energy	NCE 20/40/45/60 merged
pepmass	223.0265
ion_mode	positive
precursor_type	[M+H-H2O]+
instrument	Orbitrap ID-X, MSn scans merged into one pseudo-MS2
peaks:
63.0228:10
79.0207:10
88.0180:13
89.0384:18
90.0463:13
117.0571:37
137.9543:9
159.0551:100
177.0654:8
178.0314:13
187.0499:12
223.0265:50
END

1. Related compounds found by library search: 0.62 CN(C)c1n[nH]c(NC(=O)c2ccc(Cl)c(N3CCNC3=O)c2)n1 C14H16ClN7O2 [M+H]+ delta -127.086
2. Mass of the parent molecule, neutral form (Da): 240.0302
3. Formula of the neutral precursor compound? C10H9ClN2O3
4. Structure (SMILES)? O=C(O)c1ccc(Cl)c(N2CCNC2=O)c1
